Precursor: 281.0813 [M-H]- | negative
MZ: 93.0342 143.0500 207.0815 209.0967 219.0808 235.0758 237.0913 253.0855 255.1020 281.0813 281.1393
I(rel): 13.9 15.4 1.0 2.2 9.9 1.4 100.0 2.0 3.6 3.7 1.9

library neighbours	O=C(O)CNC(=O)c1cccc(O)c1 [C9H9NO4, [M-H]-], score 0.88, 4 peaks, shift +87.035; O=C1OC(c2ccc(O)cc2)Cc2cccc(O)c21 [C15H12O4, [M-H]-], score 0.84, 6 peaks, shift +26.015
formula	C17H14O4
fragments	237.0913 C16H13O2-, 219.0808 C16H11O-, 143.0500 C10H7O-, 93.0342 C6H5O-
neutral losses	CO2 (carbon dioxide) to 237.0913
smiles	O=C1OC(c2ccc(O)cc2)C(O)=C1Cc1ccccc1
instrument	Orbitrap ID-X
collision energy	15% (normalized)
